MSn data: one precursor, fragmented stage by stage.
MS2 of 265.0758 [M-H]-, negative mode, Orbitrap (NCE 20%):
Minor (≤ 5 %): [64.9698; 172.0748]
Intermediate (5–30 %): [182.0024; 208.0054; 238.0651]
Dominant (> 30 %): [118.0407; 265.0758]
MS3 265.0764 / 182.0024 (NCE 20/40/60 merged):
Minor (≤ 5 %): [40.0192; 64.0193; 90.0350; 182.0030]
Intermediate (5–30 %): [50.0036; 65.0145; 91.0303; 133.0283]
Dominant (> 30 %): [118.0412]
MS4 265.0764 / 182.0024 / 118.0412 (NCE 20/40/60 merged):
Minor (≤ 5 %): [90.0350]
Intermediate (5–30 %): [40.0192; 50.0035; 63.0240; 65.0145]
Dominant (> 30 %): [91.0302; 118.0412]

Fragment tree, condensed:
C11H13N4O2S-, minus C5H9N gives C6H4N3O2S-, minus O2S gives C6H4N3-
Q: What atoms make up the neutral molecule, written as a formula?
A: C11H14N4O2S
Q: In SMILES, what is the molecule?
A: CCC1CC1NS(=O)(=O)c1cnn2ncccc12
